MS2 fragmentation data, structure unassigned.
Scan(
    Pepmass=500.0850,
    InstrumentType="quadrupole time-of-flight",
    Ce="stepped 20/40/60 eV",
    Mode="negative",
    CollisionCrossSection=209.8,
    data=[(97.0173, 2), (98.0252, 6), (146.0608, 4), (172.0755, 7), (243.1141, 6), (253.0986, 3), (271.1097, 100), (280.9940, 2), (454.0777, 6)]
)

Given [M+HCOO]-, one obtains M = 500.0850 - 44.9982 = 455.0868 Da.
Allowing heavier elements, C22H22BrN3O3 fits at +5.1 ppm (RDBE 13).
Diagnostic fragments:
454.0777 C22H21BrN3O3-, loss of formic acid from the adduct (CH2O2)
271.1097 C15H15N2O3-, loss of C8H8BrNO2
253.0986 C15H13N2O2-, loss of C8H10BrNO3
243.1141 C14H15N2O2-, loss of C9H8BrNO3
172.0755 C11H10NO-, loss of C12H13BrN2O4
146.0608 C9H8NO-, loss of C14H15BrN2O4
98.0252 C4H4NO2-, loss of C19H19BrN2O3
ID: C1(=O)CC(C(=O)NC(C)c2ccc3c(c2)CCC(=O)N3)CN1c1ccccc1Br  FORMULA: C22H22BrN3O3
